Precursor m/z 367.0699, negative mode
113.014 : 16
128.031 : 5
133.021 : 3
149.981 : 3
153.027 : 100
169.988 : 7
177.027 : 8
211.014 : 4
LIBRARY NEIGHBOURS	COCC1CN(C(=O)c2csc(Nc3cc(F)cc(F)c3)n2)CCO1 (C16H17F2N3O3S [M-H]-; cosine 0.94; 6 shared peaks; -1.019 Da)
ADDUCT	[M-H]-
FORMULA	C15H14F2N4O3S
GROUPS	amide, aniline nitrogen, benzene ring, morpholine, thiazole, aryl fluoride
SMILES	NC(=O)C1CN(C(=O)c2csc(Nc3cc(F)cc(F)c3)n2)CCO1
INSTRUMENT	Bruker timsTOF Pro 2
COLLISION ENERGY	60 eV
CCS	179.2
